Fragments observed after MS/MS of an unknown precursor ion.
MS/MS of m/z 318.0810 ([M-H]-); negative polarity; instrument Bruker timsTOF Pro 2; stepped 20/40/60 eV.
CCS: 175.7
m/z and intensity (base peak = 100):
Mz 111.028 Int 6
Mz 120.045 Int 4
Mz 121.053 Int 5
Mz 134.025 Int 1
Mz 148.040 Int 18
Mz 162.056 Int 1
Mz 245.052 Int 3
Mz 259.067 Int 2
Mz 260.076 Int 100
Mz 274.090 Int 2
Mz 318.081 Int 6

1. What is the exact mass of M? 319.0878
2. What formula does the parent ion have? C16H16NO4S-
3. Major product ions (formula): 260.076 C14H14NO2S-; 148.040 C8H6NO2-; 111.028 C6H7S-
4. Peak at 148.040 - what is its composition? C8H6NO2-
5. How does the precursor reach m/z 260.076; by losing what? C2H2O2
6. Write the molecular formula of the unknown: C16H17NO4S
7. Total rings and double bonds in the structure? 9
8. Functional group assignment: carboxylic acid; amide; benzene ring; thiophene
9. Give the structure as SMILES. Cc1cc(C)c(C(=O)Nc2ccc(OCC(=O)O)cc2C)s1
10. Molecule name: 2-[4-(3,5-dimethylthiophene-2-amido)-3-methylphenoxy]acetic acid
